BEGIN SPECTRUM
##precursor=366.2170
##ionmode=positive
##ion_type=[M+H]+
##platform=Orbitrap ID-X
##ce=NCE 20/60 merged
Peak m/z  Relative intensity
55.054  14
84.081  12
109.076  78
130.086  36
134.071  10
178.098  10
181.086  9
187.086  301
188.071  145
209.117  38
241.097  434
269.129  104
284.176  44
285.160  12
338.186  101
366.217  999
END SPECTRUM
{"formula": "C22H27N3O2", "fragments": "338.186 C20H24N3O2+; 284.176 C17H22N3O+; 269.129 C16H17N2O2+; 241.097 C14H13N2O2+; 187.086 C11H11N2O+", "smiles": "Cc1ccc2c(C(=O)N3CCCCCC3)cc(NC(=O)C3CCC3)cc2n1", "name": "N-[5-(AZEPANE-1-CARBONYL)-2-METHYLQUINOLIN-7-YL]CYCLOBUTANECARBOXAMIDE"}
